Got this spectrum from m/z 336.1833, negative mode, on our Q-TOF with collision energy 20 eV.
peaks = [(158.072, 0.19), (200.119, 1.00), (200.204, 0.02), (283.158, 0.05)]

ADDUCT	[M-H]-
FORMULA	C19H23N5O
PRECURSOR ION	C19H22N5O-
SMILES	CC(C)n1nc(-c2ccccc2)cc1NC(=O)N(CCC#N)C1CC1
NAME	3-(2-cyanoethyl)-3-cyclopropyl-1-[3-phenyl-1-(propan-2-yl)-1H-pyrazol-5-yl]urea
